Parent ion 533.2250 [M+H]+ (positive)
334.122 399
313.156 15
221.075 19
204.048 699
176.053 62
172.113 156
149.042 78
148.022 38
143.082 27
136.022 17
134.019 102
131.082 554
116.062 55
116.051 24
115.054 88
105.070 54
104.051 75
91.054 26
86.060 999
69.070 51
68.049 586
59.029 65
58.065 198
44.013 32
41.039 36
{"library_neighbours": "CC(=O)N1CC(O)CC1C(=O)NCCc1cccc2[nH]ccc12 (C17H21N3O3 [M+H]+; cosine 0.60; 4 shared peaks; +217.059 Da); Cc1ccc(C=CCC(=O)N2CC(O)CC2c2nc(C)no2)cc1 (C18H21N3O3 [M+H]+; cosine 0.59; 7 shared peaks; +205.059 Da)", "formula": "C26H33FN4O5S", "rdbe": "12", "smiles": "Cc1ncsc1-c1ccc(CNC(=O)C2CC(O)CN2C(=O)C(NC(=O)C2(F)CC2)C(C)(C)C)c(O)c1", "instrument": "Orbitrap ID-X, MSn scans merged into one pseudo-MS2", "collision_energy": "stepped or merged NCE 20/30/40/60"}
